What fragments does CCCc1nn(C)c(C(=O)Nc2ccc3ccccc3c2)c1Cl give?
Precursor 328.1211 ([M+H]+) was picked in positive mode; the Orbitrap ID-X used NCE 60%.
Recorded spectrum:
185.0476[29] 165.0459[6] 159.0683[19] 143.0006[5] 142.0650[23]
130.0293[4] 117.0213[100] 115.0541[24] 90.0104[6] 75.9947[9]
43.0543[6] 41.0386[5]
